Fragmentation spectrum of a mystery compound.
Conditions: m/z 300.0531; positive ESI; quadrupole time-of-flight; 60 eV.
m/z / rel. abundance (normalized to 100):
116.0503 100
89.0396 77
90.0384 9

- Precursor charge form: [M+H]+
- Suggest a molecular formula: C11H8F3N5S
- Canonical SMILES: N#Cc1ccccc1CSc1nnnn1CC(F)(F)F
